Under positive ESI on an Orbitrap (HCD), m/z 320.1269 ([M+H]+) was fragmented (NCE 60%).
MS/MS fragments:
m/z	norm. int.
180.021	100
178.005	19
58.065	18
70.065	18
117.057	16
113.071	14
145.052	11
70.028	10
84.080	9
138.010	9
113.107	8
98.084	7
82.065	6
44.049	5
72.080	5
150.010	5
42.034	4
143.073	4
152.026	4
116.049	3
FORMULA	C15H18ClN5O
SMILES	CN1CCCN(C(=O)c2cn(-c3cccc(Cl)c3)nn2)CC1
